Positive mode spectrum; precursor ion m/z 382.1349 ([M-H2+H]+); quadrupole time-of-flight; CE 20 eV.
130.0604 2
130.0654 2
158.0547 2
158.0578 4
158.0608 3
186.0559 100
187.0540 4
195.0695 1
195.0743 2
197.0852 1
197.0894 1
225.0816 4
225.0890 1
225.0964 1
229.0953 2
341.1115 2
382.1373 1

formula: C21H19F2N3O2
fragments: 186.0559 C11H8NO2+
smiles: C1CN(C(=O)c2oc(-c3ccccc3)nc2C)CCN1c1cc(F)ccc1F
name: 1-(2,5-difluorophenyl)-4-(4-methyl-2-phenyl-1,3-oxazole-5-carbonyl)piperazine
